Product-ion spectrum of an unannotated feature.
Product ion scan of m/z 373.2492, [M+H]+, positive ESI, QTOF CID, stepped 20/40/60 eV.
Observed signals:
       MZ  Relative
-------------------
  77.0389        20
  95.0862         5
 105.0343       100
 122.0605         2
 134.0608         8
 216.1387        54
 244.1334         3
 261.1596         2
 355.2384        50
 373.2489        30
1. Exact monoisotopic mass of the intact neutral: 372.2413
2. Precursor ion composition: C22H33N2O3+
3. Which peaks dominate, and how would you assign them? 355.2384 C22H31N2O2+, 216.1387 C14H18NO+, 134.0608 C8H8NO+, 105.0343 C7H5O+, 77.0389 C6H5+
4. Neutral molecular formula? C22H32N2O3
5. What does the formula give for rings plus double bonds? 8
6. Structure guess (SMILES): C1CN(C(=O)c2ccccc2)CCC1(CC)C(=O)NCC1CCCCC1O
